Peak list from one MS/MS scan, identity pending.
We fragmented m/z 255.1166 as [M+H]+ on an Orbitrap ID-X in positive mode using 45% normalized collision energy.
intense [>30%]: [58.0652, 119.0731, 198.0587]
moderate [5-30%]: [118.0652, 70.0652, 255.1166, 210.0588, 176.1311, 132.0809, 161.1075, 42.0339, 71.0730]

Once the [M+H]+ adduct is accounted for, M = 255.1166 - 1.0073 = 254.1093 Da.
Of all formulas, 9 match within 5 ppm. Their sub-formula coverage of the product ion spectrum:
C10H12F2N6 +0.7 ppm, 97%
C12H18N2O2S +1.7 ppm, 100%
C9H19FN2O3S -2.8 ppm, 46%
C7H13F3N6O -3.8 ppm, 80%
Unlike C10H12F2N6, C12H18N2O2S can explain m/z 176.1311, namely as C11H16N2+.
Top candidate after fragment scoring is C12H18N2O2S at +1.7 ppm with RDBE 5.
Diagnostic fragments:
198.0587 C9H12NO2S+, loss of C3H7N
119.0731 C8H9N+, loss of C4H10NO2S
118.0652 C8H8N+, loss of C4H11NO2S
70.0652 C4H8N+, loss of C8H11NO2S
58.0652 C3H8N+, loss of C9H11NO2S
Pretty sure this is CN1CCN(c2ccc(S(C)(=O)=O)cc2)CC1 - formula checks out as C12H18N2O2S.
